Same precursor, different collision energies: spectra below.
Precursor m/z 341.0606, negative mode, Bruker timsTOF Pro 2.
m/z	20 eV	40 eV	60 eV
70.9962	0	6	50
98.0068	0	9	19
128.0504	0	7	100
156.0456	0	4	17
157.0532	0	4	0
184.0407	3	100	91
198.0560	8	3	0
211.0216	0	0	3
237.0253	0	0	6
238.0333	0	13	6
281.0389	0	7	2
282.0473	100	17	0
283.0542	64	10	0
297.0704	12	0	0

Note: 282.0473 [C15H10N2O2S-] is the top peak at low CE, replaced by 128.0504 [C9H6N-] once the energy is high.
- What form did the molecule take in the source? [M-H]-
- Major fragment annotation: 297.0704 C16H13N2O2S-; 283.0542 C15H11N2O2S-; 282.0473 C15H10N2O2S-; 238.0333 C14H8NOS-; 184.0407 C11H6NO2-; 156.0456 C10H6NO-; 128.0504 C9H6N-; 98.0068 C4H4NS-
- What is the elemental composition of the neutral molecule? C17H14N2O4S
- Tentative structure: Cc1ncsc1C(=O)Nc1ccc(OCC(=O)O)c2ccccc12
